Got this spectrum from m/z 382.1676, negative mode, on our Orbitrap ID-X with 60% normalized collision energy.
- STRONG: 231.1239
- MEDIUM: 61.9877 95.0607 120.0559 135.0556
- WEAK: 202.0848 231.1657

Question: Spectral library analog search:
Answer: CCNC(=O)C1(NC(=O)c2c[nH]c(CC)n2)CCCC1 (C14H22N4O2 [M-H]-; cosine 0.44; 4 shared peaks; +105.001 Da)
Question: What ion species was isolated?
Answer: [M-H]-
Question: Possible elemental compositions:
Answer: C16H31Cl2N3O3 (+1.6 ppm), C12H23F6N5O2 (-1.9 ppm), C15H31ClN3O4P (+2.1 ppm), C20H22FN5O2 (-2.3 ppm), C11H25N7O8 (-4.1 ppm); 35 CHNOPSFCl formulas within 5 ppm
Question: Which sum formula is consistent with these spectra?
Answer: C20H22FN5O2
Question: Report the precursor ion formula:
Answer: C20H21FN5O2-
Question: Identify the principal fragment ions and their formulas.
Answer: 231.1239 C12H15N4O-; 135.0556 C7H7N2O-; 95.0607 C5H7N2-
Question: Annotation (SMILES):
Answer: CCCc1cc(=O)n(CC(=O)Nc2cccc(F)c2)c(-n2nc(C)cc2C)n1
